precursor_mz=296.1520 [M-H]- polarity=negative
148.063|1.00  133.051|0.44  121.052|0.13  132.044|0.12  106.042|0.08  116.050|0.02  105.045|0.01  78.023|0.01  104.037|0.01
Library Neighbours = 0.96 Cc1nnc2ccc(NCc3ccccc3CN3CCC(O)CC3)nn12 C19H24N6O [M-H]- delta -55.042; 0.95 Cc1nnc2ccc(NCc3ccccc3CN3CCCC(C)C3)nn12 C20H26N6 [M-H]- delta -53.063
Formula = C16H19N5O
Fragments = 148.063 C6H6N5-, 133.051 C6H5N4-, 132.044 C8H6NO-, 121.052 C5H5N4-
Smiles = CCOCc1ccccc1CNc1ccc2nc(C)nn2n1
Instrument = Bruker timsTOF Pro 2
Collision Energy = 40 eV
Ccs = 176.2
